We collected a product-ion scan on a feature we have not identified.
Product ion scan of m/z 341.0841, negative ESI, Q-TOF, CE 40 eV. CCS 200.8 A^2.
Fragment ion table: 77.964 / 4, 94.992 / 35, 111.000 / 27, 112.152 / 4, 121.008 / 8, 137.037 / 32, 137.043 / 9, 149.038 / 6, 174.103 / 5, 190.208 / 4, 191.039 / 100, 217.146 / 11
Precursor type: [M-H]-. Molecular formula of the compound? C14H19ClN4O2S. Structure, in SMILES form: CC(C)NS(=O)(=O)NCC(c1ccc(Cl)cc1)n1ccnc1.
